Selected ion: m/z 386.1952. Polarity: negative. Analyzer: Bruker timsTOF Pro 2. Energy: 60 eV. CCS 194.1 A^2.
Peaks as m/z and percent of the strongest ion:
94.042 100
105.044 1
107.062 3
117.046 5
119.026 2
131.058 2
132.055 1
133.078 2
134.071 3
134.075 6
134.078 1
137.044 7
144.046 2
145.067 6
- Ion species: [M-H]-
- Formula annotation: C18H25N7O3
- What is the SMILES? COCCN1C(=O)CC(CNc2cncc(C(N)=O)n2)C1c1cnn(C)c1C
